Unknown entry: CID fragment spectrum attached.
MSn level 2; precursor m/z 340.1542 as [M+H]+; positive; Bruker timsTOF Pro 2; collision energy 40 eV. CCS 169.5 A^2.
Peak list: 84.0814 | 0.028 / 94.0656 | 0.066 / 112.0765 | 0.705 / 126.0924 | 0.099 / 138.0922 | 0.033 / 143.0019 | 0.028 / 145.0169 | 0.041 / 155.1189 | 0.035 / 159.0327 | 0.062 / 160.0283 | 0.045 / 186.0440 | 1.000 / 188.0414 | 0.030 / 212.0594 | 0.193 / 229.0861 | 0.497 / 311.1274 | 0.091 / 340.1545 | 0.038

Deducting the [M+H]+ adduct from the precursor gives 340.1542 - 1.0073 = 339.1469 Da.
Accurate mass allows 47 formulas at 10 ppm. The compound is C15H22ClN5O2 (+2.1 ppm, 7 rings plus double bonds).
Fragment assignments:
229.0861 C9H14ClN4O+, loss of C6H9NO
212.0594 C9H11ClN3O+, loss of C6H12N2O
186.0440 C7H9ClN3O+, loss of C8H14N2O
126.0924 C7H12NO+, loss of C8H11ClN4O
112.0765 C6H10NO+, loss of C9H13ClN4O
Substructure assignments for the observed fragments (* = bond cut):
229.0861 *N1CCN(c2nc(OC)ncc2Cl)CC1
212.0594 *CCN(CC*)c1nc(OC)ncc1Cl
112.0765 *C1CCNC(=O)CC1
The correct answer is 5-[4-(5-chloro-2-methoxypyrimidin-4-yl)piperazin-1-yl]azepan-2-one, C15H22ClN5O2, SMILES COc1ncc(Cl)c(N2CCN(C3CCNC(=O)CC3)CC2)n1.
